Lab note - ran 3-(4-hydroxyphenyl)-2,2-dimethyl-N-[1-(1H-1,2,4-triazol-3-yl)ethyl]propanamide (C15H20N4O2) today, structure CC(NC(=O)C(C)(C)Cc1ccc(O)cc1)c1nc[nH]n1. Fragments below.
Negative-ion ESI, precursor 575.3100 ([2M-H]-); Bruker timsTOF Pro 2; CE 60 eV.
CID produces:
strong (>30%): 94.042 [C4H4N3-] 181.110 [C8H13N4O-] 192.104 [C11H14NO2-]
weak (<5%): 86.062 [C4H8NO-] 112.050
CCS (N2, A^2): 229.4
